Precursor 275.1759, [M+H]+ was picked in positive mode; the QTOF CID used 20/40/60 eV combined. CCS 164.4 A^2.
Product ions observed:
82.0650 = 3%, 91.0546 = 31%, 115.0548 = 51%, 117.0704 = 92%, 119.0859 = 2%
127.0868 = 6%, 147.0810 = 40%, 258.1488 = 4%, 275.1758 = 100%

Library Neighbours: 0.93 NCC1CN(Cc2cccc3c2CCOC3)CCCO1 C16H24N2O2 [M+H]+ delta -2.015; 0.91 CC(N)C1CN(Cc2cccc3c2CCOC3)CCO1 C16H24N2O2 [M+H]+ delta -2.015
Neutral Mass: 274.1681
Candidate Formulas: C16H22N2O2 (+1.8 ppm), C13H23FN2O3 (-2.4 ppm), C14H27O3P (-4.2 ppm), C11H22F4N2O (+6.6 ppm); 8 CHNOPSFCl formulas within 10 ppm
Formula: C16H22N2O2
Smiles: NC(=O)CC1CCN(Cc2cccc3c2CCOC3)C1
Name: 2-{1-[(3,4-dihydro-1H-2-benzopyran-5-yl)methyl]pyrrolidin-3-yl}acetamide
